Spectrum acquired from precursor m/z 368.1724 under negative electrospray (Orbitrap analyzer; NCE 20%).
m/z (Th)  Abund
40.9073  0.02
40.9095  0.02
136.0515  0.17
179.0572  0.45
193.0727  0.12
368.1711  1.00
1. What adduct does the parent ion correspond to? [M-H]-
2. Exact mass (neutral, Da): 369.1801
3. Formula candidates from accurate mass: C11H24F5N5O3 (-0.7 ppm), C19H23N5O3 (-1.1 ppm), C13H29Cl2N7O (-3.8 ppm); 26 CHNOPSFCl formulas within 5 ppm
4. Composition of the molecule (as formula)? C19H23N5O3
5. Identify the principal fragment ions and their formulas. 193.0727 C8H9N4O2-; 179.0572 C7H7N4O2-
6. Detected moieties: amide; benzene ring; imidazole; pyrimidine
7. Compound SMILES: CCC(C)c1ccc(NC(=O)Cn2cnc3c2c(=O)n(C)c(=O)n3C)cc1
